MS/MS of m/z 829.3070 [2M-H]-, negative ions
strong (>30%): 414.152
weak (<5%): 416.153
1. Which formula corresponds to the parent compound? C21H25N3O4S
2. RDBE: 11
3. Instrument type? Bruker timsTOF Pro 2
4. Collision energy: 40 eV
5. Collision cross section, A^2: 280.7
